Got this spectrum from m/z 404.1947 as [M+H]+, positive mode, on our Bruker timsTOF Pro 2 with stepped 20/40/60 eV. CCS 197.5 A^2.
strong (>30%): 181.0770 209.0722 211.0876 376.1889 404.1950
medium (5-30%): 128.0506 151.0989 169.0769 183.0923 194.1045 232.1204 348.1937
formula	C20H21N9O
precursor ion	C20H22N9O+
fragments	194.1045 C8H12N5O+, 151.0989 C7H11N4+, 128.0506 C9H6N+
smiles	Cc1c(C(=O)N2CCC(c3nnc(N)[nH]3)CC2)nnn1-c1cccc2cccnc12
